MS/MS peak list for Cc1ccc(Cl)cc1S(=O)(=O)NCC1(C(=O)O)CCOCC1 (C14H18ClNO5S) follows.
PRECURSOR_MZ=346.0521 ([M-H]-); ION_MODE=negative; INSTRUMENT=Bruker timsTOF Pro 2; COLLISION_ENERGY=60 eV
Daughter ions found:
77.965 30 NO2S-
78.973 18 HNO2S-
79.980 45 H2NO2S-
104.050 4 C7H6N-
140.027 34
141.011 10
203.990 100 C7H7ClNO2S-
